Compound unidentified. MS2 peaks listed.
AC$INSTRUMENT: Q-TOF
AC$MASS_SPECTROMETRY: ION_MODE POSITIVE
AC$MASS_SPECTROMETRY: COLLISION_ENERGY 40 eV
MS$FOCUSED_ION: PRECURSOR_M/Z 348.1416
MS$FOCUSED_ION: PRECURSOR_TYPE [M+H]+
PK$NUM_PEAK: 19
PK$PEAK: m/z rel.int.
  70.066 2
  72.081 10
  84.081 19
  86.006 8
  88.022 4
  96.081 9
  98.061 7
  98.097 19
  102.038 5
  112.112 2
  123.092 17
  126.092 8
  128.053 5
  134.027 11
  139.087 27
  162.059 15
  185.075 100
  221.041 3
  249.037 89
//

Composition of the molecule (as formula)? C14H25N3O3S2. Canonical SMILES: CC1CCCN(S(=O)(=O)N2CSCC2C(=O)N2CCCC2)C1.
